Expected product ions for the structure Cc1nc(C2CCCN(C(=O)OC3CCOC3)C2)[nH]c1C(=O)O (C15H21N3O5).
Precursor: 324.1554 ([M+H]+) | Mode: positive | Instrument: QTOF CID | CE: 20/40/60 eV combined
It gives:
BIG PEAKS, 30-100%: [163.0872 [C9H11N2O+], 192.1139 [C10H14N3O+], 218.0931 [C11H12N3O2+], 236.1036 [C11H14N3O3+], 324.1559 [C15H22N3O5+]]
MID-SIZE PEAKS, 5-30%: [165.1029 [C9H13N2O+], 194.1295 [C10H16N3O+], 210.1243 [C10H16N3O2+], 220.1087 [C11H14N3O2+], 238.1192 [C11H16N3O3+], 306.1453 [C15H20N3O4+]]
